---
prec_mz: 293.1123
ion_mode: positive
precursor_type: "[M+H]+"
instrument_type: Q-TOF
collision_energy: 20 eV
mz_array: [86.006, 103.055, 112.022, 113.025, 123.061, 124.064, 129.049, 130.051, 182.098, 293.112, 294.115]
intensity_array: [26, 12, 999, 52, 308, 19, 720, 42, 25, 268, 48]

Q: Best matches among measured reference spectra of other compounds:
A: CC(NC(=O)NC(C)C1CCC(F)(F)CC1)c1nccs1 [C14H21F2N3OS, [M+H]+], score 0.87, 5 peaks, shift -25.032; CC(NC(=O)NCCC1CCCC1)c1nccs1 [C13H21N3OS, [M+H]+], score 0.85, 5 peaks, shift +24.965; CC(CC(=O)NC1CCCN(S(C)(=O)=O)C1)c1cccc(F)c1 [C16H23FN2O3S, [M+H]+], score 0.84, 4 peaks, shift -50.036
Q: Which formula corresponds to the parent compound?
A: C15H17FN2OS
Q: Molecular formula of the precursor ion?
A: C15H18FN2OS+
Q: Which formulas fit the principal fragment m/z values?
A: 129.049 C5H9N2S+; 123.061 C8H8F+; 112.022 C5H6NS+
Q: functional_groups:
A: amide; benzene ring; thiazole; aryl fluoride
Q: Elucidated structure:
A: CC(CC(=O)NC(C)c1nccs1)c1ccc(F)cc1
